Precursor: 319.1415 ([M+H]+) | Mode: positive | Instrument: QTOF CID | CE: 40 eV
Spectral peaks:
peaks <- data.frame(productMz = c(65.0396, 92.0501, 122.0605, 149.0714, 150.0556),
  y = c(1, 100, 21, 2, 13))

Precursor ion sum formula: C15H19N4O4+. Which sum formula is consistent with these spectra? C15H18N4O4. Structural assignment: c1c(C)cnc(C(=O)NC2COCC2Oc2cn[nH]c2)c1OC.
